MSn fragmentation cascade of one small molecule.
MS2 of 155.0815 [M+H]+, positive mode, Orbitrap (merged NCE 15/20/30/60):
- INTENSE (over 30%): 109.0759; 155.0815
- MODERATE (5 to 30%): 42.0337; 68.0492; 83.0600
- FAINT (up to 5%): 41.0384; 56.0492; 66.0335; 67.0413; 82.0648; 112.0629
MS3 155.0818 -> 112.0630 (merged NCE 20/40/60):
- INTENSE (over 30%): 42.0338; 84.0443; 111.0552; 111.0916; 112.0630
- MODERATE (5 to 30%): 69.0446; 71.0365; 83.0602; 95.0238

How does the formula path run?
C7H11N2O2+ -(C2H3O)-> C5H8N2O+
FORMULA	C7H10N2O2
SMILES	Cc1ccnn1C(C)C(=O)O
